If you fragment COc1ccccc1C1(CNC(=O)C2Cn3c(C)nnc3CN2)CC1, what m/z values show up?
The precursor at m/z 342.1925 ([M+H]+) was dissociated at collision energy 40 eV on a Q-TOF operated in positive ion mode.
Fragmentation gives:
major, >30%: [105.0708 [C8H9+],133.0658 [C9H9O+],137.0831 [C6H9N4+],161.0969 [C11H13O+]]
moderate, 5-30%: [91.0552 [C7H7+],96.0565 [C4H6N3+],111.0706 [C6H9NO+],119.0501 [C8H7O+],121.0656 [C8H9O+],146.0737,178.1234 [C11H16NO+],342.1930 [C18H24N5O2+]]
Ion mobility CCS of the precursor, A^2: 175.3
